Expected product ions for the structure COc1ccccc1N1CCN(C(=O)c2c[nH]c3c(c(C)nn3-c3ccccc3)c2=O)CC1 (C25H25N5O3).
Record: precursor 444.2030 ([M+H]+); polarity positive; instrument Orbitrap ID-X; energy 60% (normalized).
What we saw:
{[44.050, 2] "C2H6N+" / [116.049, 3] "C8H6N+" / [118.065, 12] "C8H8N+" / [120.044, 6] "C7H6NO+" / [121.052, 7] "C7H7NO+" / [148.075, 2] "C9H10NO+" / [150.091, 51] "C9H12NO+" / [157.076, 6] "C10H9N2+" / [161.071, 4] "C9H9N2O+" / [184.087, 8] "C11H10N3+" / [191.117, 2] "C11H15N2O+" / [193.133, 57] "C11H17N2O+" / [196.086, 3] "C12H10N3+" / [224.082, 2] "C13H10N3O+" / [234.066, 9] "C14H8N3O+" / [251.093, 37] "C14H11N4O+" / [252.076, 100] "C14H10N3O2+" / [270.087, 30] / [295.119, 23] "C16H15N4O2+" / [321.133, 2] "C18H17N4O2+"}
